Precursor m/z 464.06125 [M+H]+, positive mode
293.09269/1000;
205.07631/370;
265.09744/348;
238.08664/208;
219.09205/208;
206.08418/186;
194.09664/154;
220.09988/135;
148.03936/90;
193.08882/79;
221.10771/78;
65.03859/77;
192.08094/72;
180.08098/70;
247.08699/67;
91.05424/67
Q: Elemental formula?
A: C23H18BrN3O3
Q: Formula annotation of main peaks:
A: 293.09269 C17H13N2O3+; 265.09744 C16H13N2O2+; 205.07631 C14H9N2+
Q: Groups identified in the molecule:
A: carboxylic acid, amide, nitrile, benzene ring, aryl bromide
Q: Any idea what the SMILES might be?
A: Cc1cc(C=C(C#N)C(=O)Nc2cccc(Br)c2)c(C)n1-c1ccc(C(=O)O)cc1
Q: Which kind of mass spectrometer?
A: Orbitrap ID-X, MSn scans merged into one pseudo-MS2
Q: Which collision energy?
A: merged NCE 20/30/40/60
